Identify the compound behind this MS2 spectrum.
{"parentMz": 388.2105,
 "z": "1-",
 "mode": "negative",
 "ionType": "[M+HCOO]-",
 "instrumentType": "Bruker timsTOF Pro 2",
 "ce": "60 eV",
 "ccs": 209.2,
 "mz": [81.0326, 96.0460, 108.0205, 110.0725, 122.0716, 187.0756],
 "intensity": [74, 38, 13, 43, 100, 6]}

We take [M+HCOO]-, so the intact neutral weighs 388.2105 - 44.9982 = 343.2123 Da.
Accurate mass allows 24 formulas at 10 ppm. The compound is C17H25N7O (+0.7 ppm, 9 rings plus double bonds).
Assign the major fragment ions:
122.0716 C6H8N3-, loss of C12H18N4O3
110.0725 C5H8N3-, loss of C13H18N4O3
108.0205 C4H2N3O-, loss of C14H24N4O2
96.0460 C5H6NO-, loss of C13H20N6O2
81.0326 C5H5O-, loss of C13H21N7O2
These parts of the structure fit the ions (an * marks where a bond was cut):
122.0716 *N(*)c1cc(C)nc(C)n1
110.0725 *Nc1cnn(CC)c1
108.0205 *C(=O)Nc1cnn(*)c1
What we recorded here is 1-[1-(2,6-dimethylpyrimidin-4-yl)piperidin-4-yl]-3-(1-ethyl-1H-pyrazol-4-yl)urea, with formula C17H25N7O and SMILES CCn1cc(NC(=O)NC2CCN(c3cc(C)nc(C)n3)CC2)cn1.
